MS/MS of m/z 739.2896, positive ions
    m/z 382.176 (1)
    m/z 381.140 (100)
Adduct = [2M+Na]+
Formula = C17H21F3N2O3
Instrument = Bruker timsTOF Pro 2
Collision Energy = 20/40/60 eV combined
Ccs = 245.6
